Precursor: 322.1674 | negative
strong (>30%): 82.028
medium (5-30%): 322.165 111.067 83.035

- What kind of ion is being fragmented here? [M-H]-
- MolecularFormula: C18H21N5O
- In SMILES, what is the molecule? CCOc1ccc(CNc2ccc(CNc3ncn[nH]3)cc2)cc1
- MS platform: Orbitrap ID-X
- Energy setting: NCE 30%
